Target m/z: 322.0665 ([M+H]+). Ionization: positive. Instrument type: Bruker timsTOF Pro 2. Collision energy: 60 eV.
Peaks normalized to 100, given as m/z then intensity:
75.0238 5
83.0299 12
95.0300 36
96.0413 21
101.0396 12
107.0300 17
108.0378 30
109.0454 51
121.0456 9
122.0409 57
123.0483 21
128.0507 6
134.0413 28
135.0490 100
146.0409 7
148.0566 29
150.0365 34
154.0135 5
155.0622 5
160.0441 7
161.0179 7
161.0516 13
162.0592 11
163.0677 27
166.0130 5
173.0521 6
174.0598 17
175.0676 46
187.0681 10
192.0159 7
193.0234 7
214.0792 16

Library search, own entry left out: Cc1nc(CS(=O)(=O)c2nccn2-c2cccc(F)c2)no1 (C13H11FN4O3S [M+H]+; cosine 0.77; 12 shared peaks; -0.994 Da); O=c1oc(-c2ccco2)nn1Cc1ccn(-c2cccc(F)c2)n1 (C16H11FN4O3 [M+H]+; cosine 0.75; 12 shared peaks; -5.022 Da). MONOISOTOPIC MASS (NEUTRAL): 321.0583. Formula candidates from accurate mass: C8H11F4N3O6 (+2.6 ppm), C14H12FN3O3S (+2.8 ppm), C15H13FNO4P (+8.1 ppm), C12H12ClN7S (+9.0 ppm), C11H8FN7O4 (-9.2 ppm); 78 CHNOPSFCl formulas within 10 ppm. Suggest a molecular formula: C14H12FN3O3S. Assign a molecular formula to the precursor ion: C14H13FN3O3S+. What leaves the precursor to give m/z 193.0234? C5H7NO3. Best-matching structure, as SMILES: Cc1cc(CS(=O)(=O)c2nccn2-c2cccc(F)c2)no1.
